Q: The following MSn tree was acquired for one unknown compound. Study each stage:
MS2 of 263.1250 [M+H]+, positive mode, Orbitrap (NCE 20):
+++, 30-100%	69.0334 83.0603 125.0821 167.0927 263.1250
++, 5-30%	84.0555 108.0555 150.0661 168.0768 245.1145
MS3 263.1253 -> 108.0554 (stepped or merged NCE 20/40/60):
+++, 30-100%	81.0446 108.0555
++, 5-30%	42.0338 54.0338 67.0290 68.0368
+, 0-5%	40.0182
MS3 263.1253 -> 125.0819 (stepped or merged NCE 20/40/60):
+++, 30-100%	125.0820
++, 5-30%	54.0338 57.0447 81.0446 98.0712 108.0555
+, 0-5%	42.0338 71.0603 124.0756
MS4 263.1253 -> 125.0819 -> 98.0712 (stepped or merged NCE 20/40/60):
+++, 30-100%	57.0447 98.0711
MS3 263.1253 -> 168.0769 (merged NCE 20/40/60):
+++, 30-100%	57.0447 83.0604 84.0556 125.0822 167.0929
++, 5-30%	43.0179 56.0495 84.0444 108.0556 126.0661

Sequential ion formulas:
C11H15N6O2+ -(C6H6N2O2)-> C5H9N4+ -(CHN)-> C4H8N3+
1. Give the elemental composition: C11H14N6O2
2. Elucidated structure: Cc1nc(Cn2nnc(NC(=O)C3CC3)c2C)no1
